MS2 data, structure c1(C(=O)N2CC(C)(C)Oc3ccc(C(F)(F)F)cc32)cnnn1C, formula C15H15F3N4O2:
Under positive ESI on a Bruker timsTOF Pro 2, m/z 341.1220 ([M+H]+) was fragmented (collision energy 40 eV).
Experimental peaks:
82.0397, 592; 110.0350, 1000; 204.0268, 365; 210.0700, 435; 224.0882, 390; 238.0616, 329; 286.0672, 333; 321.1157, 362
CCS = 172.6
